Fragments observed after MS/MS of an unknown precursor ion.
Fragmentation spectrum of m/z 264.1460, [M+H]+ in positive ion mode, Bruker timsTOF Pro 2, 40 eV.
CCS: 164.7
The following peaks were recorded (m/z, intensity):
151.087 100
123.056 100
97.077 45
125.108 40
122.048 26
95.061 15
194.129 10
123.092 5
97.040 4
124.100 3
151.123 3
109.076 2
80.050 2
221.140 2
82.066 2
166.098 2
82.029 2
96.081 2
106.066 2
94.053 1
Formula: C12H17N5O2
Smiles: CCn1nc(C)c(C(=O)NC(C)c2ncon2)c1C
